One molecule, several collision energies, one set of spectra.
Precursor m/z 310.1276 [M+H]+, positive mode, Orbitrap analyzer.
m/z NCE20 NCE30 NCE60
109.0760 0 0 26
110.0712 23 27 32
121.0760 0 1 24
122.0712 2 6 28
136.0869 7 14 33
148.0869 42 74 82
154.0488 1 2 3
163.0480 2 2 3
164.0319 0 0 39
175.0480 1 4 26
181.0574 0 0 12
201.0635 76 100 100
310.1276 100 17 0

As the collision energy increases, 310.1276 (C14H15F3N5+) gives way to 201.0635 (C9H8F3N2+) as the dominant ion.
Peak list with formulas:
201.0635 C9H8F3N2+; 181.0574 C9H7F2N2+; 175.0480 C7H6F3N2+; 148.0869 C8H10N3+; 136.0869 C7H10N3+; 122.0712 C6H8N3+; 121.0760 C7H9N2+; 110.0712 C5H8N3+
Molecular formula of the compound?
C14H14F3N5
SMILES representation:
Cc1cc(NC2CN(c3cc(C(F)(F)F)ccn3)C2)ncn1
So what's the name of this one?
6-methyl-N-{1-[4-(trifluoromethyl)pyridin-2-yl]azetidin-3-yl}pyrimidin-4-amine
